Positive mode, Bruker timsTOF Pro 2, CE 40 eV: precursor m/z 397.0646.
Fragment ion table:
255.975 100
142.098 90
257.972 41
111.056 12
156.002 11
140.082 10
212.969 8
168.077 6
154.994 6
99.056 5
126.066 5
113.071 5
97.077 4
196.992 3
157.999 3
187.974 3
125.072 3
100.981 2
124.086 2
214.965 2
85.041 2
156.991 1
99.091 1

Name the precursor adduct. [M+H]+. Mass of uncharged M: 396.0572. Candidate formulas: C15H14ClFN6O2S (+0.4 ppm), C14H15ClF6O4 (+2.6 ppm), C17H14F2N2O5S (-4.6 ppm), C10H8F4N8O5 (+4.9 ppm); 234 CHNOPSFCl formulas within 10 ppm. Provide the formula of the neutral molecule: C15H14ClFN6O2S. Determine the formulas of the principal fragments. 255.975 C9H4ClFN3OS+, 212.969 C8H3ClFN2S+, 142.098 C6H12N3O+, 140.082 C6H10N3O+, 111.056 C5H7N2O+. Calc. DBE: 11. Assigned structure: O=C(Nc1nnc(-c2ccc(Cl)cc2F)s1)N1CCN2C(=O)NCC2C1.
